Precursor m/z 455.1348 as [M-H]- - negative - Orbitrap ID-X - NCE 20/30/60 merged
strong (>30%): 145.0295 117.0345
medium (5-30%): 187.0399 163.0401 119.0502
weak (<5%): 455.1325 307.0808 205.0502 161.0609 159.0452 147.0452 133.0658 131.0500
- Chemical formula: C24H24O9
- What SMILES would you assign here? c1cc(O)ccc1C=CC(=O)OCC1OC(OC(=O)C=Cc2ccccc2)C(O)C(O)C1O
